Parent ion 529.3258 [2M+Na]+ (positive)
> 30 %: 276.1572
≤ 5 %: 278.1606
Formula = C14H23NO3
Instrument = Bruker timsTOF Pro 2
Collision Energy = 20/40/60 eV combined
Ccs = 245.3
